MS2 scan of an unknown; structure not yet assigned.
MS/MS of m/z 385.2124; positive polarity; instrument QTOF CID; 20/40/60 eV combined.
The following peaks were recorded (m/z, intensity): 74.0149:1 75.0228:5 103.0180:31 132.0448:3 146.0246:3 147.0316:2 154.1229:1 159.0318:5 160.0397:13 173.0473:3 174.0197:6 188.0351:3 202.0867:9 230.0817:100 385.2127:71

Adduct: [M+H]+
Neutral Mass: 384.2049
Precursor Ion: C22H29N2O4+
Fragments: 230.0817 C13H12NO3+; 202.0867 C12H12NO2+; 188.0351 C10H6NO3+; 174.0197 C9H4NO3+; 160.0397 C9H6NO2+; 159.0318 C9H5NO2+; 103.0180 C7H3O+; 75.0228 C6H3+
Formula: C22H28N2O4
Rdbe: 10
Groups: amide, imide, benzene ring, piperidine
Smiles: CCCCN1C(=O)c2ccc(C(=O)N3CCC(C4CCOC4)CC3)cc2C1=O
